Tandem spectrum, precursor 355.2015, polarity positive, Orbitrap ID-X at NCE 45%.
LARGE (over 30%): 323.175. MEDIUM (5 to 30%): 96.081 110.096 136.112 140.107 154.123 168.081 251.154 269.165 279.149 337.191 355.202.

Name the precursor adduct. [M+H]+. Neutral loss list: CH4O (methanol) to 323.175. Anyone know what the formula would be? C21H26N2O3. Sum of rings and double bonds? 10. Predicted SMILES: COC(=O)C1=C2Nc3ccccc3C23CCN2CCCC(C(C)O)(C1)C23. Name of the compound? Minovincinine.
